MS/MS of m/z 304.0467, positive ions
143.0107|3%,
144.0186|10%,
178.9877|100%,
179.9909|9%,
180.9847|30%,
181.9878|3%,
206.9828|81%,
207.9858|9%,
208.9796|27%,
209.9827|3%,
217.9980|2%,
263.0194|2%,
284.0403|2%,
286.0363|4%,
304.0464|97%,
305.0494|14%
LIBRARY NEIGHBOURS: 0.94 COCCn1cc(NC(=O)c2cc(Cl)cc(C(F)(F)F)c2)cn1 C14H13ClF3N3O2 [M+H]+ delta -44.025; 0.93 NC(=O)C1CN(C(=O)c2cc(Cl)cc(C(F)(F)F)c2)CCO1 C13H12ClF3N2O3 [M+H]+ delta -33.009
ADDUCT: [M+H]+
CANDIDATE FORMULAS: C12H9ClF3N3O (+2.6 ppm), C14H9NO7 (+5.0 ppm), C11H13NO7S (-6.1 ppm), C7H9F4N5O2S (-6.2 ppm), C10H13F4NOS2 (+6.5 ppm); 57 CHNOPSFCl formulas within 10 ppm
FORMULA: C12H9ClF3N3O
FRAGMENTS: 286.0363 C12H8ClF3N3+, 206.9828 C8H3ClF3O+, 178.9877 C7H3ClF3+, 143.0107 C7H2F3+
SMILES: Cn1cc(NC(=O)c2cc(Cl)cc(C(F)(F)F)c2)cn1
INSTRUMENT: Bruker timsTOF Pro 2
COLLISION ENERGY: 20/40/60 eV combined
CCS: 172.9
